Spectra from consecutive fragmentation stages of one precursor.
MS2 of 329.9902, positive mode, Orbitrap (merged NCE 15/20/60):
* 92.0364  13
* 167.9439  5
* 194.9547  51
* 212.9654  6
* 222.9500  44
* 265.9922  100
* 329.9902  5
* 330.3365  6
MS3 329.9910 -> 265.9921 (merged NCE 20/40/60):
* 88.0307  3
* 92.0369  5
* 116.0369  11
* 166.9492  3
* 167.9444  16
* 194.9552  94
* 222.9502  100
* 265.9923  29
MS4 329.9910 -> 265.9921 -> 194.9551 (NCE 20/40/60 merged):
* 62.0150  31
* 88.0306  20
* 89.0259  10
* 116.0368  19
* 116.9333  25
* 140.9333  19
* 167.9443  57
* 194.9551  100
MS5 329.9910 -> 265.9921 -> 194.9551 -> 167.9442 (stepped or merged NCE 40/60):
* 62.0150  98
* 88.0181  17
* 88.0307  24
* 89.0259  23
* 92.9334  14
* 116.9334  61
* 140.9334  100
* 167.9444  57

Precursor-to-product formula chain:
C11H13BrN3O2S+ -(CH4OS)-> C10H9BrN3O+ -(C3H5NO)-> C7H4BrN2+ -(CHN)-> C6H3BrN+
What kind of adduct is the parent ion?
[M+H]+
Best-fit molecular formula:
C11H12BrN3O2S
Output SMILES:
C[S+]([O-])CCNC(=O)c1ccc2c(Br)cnn2c1
